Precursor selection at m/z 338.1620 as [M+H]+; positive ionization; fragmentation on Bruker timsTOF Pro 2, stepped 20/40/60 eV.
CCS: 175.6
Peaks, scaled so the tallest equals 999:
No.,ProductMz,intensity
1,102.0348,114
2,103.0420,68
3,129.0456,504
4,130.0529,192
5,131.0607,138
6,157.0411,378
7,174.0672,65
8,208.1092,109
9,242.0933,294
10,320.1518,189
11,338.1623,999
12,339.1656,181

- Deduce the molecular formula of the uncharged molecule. C18H19N5O2
- Present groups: amide, pyridine, pyrazole
- Structure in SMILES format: Cc1nn(C)cc1C1OCCC1NC(=O)c1ccnc2ccncc12
- Best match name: N-[(2R,3S)-2-(1,3-dimethyl-1H-pyrazol-4-yl)oxolan-3-yl]-1,6-naphthyridine-4-carboxamide
